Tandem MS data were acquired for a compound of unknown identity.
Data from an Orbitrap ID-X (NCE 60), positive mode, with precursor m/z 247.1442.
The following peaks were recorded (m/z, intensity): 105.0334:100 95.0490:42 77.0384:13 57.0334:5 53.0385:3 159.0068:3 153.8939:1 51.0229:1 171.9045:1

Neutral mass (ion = [M+H]+): 247.1442 - 1.0073 = 246.1369 Da.
Note: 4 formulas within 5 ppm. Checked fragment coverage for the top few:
C14H18N2O2 +0.4 ppm, 97%
C9H19ClN6 +3.9 ppm, 61%
C11H19FN2O3 -4.3 ppm, 30%
Peak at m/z 95.0490: consistent with C6H7O+ from C14H18N2O2, impossible for C9H19ClN6.
The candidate C14H18N2O2 wins on explained fragment intensity; error +0.4 ppm, RDBE 7.
Subformula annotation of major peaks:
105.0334 C7H5O+, loss of C7H14N2O; benzoyl
95.0490 C6H7O+, loss of C8H12N2O
77.0384 C6H5+, loss of C8H14N2O2; phenyl
57.0334 C3H5O+, loss of C11H14N2O
53.0385 C4H5+, loss of C10H14N2O2
Compound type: Benzene and substituted derivatives / Benzoic acids and derivatives
The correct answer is Sunifiram, C14H18N2O2, SMILES c1cccc(C(=O)N2CCN(C(=O)CC)CC2)c1.
